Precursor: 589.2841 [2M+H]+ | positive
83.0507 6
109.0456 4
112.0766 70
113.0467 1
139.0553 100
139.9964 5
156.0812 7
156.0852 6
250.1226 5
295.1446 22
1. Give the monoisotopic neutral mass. 294.1380
2. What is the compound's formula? C15H19FN2O3
3. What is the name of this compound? (2S,4S)-N-[(3-fluoro-5-methoxyphenyl)methyl]-4-methyl-6-oxopiperidine-2-carboxamide
4. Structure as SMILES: COc1cc(F)cc(CNC(=O)C2CC(C)CC(=O)N2)c1
5. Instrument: Bruker timsTOF Pro 2
6. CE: 60 eV
7. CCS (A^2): 225.0
